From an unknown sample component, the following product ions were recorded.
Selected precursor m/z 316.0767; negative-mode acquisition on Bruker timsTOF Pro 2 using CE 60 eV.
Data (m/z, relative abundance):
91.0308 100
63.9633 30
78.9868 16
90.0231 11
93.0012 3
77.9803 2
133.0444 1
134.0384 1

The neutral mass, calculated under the [M-H]- assumption, is 316.0767 + 1.0073 = 317.0840 Da.
Within 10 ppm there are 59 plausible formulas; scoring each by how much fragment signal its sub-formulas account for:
C7H17ClFN7O2S +0.9 ppm, 100%
C15H15N3O3S +1.8 ppm, 99%
C12H16FN3O4S -1.8 ppm, 100%
C9H17F2N3O5S -5.4 ppm, 100%
C10H15F4N3O2S +5.9 ppm, 100%
Tie-break: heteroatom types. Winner C15H15N3O3S (+1.8 ppm, RDBE 10); runner-up C12H16FN3O4S needs more element kinds.
Sub-formulas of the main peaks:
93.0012 C2H5O2S-, loss of C13H9N3O
91.0308 C5H3N2-, loss of C10H11NO3S
90.0231 C5H2N2-, loss of C10H12NO3S
78.9868 CH3O2S-, loss of C14H11N3O
63.9633 O2S-, loss of C15H14N3O
Everything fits 4-cyano-N-(2-methanesulfonyl-1-phenylethyl)-1H-pyrrole-2-carboxamide, C15H15N3O3S, SMILES CS(=O)(=O)CC(NC(=O)c1cc(C#N)c[nH]1)c1ccccc1.
Stereochemistry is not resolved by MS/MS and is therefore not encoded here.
